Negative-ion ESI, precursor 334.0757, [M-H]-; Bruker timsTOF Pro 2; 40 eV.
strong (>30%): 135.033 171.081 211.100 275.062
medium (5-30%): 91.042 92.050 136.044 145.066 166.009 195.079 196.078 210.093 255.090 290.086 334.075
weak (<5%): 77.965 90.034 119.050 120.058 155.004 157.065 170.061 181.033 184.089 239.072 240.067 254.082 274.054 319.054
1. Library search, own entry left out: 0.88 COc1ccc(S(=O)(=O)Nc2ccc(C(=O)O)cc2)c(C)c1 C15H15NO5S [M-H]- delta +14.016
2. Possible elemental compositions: C16H17NO5S (+0.7 ppm), C11H18ClN5O3S (+3.2 ppm), C10H20Cl2FN3O4 (+4.4 ppm), C12H8F3N9 (-7.5 ppm); 78 CHNOPSFCl formulas within 10 ppm
3. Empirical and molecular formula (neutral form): C16H17NO5S
4. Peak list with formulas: 290.086 C15H16NO3S-; 275.062 C14H13NO3S-; 166.009 C8H6O2S-; 135.033 C7H5NO2-; 91.042 C6H5N-
5. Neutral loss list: CO2 (carbon dioxide) to 290.086
6. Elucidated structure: COc1cc(C)c(S(=O)(=O)Nc2ccc(C(=O)O)cc2)c(C)c1
